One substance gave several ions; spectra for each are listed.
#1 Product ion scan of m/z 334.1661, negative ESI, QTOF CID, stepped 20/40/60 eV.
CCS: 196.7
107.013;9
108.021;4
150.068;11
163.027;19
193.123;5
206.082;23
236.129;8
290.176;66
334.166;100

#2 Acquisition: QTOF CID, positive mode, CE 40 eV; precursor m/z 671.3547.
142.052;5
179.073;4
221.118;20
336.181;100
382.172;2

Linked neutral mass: 335.1734 from 334.1661 as [M-H]-; 335.1737 from 671.3547 as [2M+H]+
Q: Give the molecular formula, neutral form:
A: C18H25NO5
Q: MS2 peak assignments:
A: from the [M-H]- precursor, 290.176 C17H24NO3-, 236.129 C13H18NO3-, 206.082 C11H12NO3-, 150.068 C9H10O2-, 107.013 C6H3O2-
Q: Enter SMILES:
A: CCCOc1ccc(C(=O)N2CCC(C(=O)O)C2)cc1OCCC
